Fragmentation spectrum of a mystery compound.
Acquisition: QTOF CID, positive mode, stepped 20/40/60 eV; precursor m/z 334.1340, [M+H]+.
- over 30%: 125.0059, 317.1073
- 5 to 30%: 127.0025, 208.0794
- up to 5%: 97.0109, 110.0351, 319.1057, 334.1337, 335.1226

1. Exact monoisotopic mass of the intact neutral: 333.1259
2. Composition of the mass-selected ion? C15H20N5O2S+
3. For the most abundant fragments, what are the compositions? 317.1073 C15H17N4O2S+, 208.0794 C11H14NOS+, 125.0059 C6H5OS+, 97.0109 C5H5S+
4. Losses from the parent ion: H3N (ammonia) to 317.1073
5. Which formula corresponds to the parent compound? C15H19N5O2S
6. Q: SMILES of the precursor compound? Cc1csc(C(=O)N2CCC(n3cnc(C(N)=O)c3N)CC2)c1
